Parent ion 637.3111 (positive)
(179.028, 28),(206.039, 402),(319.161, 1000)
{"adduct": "[2M+H]+", "formula": "C16H22N4OS", "groups": "amide, piperidine, pyrazole, thiazole", "smiles": "CCc1csc(-n2cc(C(=O)N3C(C)CCCC3C)cn2)n1", "instrument": "Bruker timsTOF Pro 2", "collision_energy": "20/40/60 eV combined", "ccs": "250.7"}
